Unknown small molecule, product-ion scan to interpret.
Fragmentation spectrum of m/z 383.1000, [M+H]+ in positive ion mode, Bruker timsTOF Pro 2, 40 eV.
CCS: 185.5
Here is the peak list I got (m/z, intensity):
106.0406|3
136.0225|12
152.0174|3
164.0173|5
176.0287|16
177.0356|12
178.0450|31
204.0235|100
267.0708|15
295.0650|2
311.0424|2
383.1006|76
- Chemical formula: C19H18N4OS2
- Enter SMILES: C1CN(C(=O)c2sc(-c3ncccn3)nc2C)c2ccccc2SC1C
- Identify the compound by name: 2-methyl-5-[4-methyl-2-(pyrimidin-2-yl)-1,3-thiazole-5-carbonyl]-2,3,4,5-tetrahydro-1,5-benzothiazepine
